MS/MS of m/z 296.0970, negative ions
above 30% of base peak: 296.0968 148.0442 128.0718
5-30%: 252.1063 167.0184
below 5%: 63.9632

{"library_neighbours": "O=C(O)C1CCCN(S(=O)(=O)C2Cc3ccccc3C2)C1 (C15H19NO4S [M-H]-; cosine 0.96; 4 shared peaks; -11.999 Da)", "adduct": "[M-H]-", "neutral_mass": "297.1035", "candidate_formulas": "C14H19NO4S (+2.7 ppm), C16H21Cl2N (-2.8 ppm), C10H19NO9 (-5.7 ppm), C18H11N5 (+9.5 ppm); 29 CHNOPSFCl formulas within 10 ppm", "formula": "C14H19NO4S", "smiles": "O=C(O)C1CCCN(S(=O)(=O)CCc2ccccc2)C1", "name": "1-(2-phenylethanesulfonyl)piperidine-3-carboxylic acid", "instrument": "Bruker timsTOF Pro 2", "collision_energy": "20 eV", "ccs": "166.2"}
